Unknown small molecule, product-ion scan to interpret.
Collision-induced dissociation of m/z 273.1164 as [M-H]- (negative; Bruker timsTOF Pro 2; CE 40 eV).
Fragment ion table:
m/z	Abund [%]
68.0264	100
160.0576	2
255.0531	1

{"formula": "C14H15FN4O", "smiles": "O=C(CCn1ccnn1)NC1CC1c1ccc(F)cc1", "name": "N-[(1R,2S)-2-(4-fluorophenyl)cyclopropyl]-3-(1H-1,2,3-triazol-1-yl)propanamide"}
